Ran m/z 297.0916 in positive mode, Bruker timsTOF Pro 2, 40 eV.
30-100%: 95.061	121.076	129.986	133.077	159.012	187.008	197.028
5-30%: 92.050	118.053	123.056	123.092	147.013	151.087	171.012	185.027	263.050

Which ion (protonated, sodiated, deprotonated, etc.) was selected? [M+H]+. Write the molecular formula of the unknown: C13H14ClFN4O. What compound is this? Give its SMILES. Cn1cc(C2OCCC2Nc2ncc(Cl)cc2F)cn1.
